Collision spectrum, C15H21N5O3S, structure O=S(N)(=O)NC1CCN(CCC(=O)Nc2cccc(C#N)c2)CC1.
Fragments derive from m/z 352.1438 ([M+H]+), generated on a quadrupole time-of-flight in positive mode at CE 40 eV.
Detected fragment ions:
70.066 ... 18
96.081 ... 5
111.093 ... 4
113.108 ... 100
132.012 ... 6
149.039 ... 3
175.054 ... 71
192.081 ... 43
CCS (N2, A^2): 190.6
